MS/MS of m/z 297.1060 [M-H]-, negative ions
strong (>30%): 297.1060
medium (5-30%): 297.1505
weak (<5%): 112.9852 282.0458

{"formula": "C17H18N2OS", "instrument": "Orbitrap ID-X", "collision_energy": "NCE 20"}
